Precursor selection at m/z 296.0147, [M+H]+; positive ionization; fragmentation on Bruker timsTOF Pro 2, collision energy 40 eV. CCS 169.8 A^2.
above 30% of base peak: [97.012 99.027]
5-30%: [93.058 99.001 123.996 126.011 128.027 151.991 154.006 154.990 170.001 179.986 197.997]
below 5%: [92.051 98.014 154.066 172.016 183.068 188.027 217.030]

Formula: C13H10ClNO3S
Smiles: O=C(Cc1cccs1)Nc1cc(Cl)cc(C(=O)O)c1
